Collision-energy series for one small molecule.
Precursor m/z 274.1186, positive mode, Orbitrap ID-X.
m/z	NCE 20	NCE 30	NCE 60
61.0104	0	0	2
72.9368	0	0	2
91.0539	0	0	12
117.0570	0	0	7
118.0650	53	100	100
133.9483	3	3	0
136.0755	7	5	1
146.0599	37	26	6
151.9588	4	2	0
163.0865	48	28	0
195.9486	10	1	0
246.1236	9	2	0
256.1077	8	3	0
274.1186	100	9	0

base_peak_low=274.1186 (C14H16N3O3+); base_peak_high=118.0650 (C8H8N+)
{"adduct": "[M+H]+", "fragments": "163.0865 C9H11N2O+; 146.0599 C9H8NO+; 118.0650 C8H8N+; 91.0539 C7H7+", "formula": "C14H15N3O3", "smiles": "O=C1CCC(NC(=O)C2CCc3cccnc32)C(=O)N1"}
